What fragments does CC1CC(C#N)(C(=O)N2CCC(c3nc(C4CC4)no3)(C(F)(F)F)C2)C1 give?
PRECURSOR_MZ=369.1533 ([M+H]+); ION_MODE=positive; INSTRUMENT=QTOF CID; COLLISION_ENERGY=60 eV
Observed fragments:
65.039	0.210 <C5H5+>
67.055	1.000 <C5H7+>
77.020	0.099 <C3H3F2+>
77.039	0.248 <C6H5+>
80.013	0.059 <C4H2NO+>
89.020	0.227 <C4H3F2+>
93.058	0.105
94.065	0.236 <C6H8N+>
98.041	0.180
109.026	0.213 <C4H4F3+>
116.031	0.070 <C5H4F2N+>
117.015	0.051
118.047	0.190 <C5H6F2N+>
136.038	0.068 <C5H5F3N+>
137.021	0.239
146.041	0.270 <C6H6F2NO+>
